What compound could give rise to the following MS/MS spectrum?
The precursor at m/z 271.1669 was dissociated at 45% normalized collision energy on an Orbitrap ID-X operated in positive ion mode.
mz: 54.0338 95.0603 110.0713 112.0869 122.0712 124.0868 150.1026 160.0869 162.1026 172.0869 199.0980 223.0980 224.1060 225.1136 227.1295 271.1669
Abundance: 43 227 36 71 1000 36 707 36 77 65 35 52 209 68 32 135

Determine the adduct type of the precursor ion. [M+H]+. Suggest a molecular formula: C14H18N6. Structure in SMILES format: n1c(N)c2c(n1C)CN(c1ncnc3c1CCCC3)C2.
